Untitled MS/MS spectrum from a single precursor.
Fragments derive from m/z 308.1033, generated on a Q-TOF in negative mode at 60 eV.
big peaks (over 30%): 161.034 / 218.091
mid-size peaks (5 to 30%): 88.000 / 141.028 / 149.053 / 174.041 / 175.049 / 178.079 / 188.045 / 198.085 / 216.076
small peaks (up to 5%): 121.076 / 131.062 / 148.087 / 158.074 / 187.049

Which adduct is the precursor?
[M-H]-
Q: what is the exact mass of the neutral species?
309.1100
Best-matching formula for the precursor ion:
C12H14F4N3O2-
Which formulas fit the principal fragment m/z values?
218.091 C9H11F3N3-, 198.085 C9H10F2N3-, 178.079 C9H9FN3-, 174.041 C7H5F3N2-, 161.034 C6H4F3N2-
Which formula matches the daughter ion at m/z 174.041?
C7H5F3N2-
Product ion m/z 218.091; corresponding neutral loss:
C3H3FO2
Assigned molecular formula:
C12H15F4N3O2
Rings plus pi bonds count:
5
List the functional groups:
carbamate; piperidine; imidazole; trifluoromethyl
Canonical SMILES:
FC(F)(F)c1cnc(C2CCN(C(=O)OCCF)CC2)[nH]1
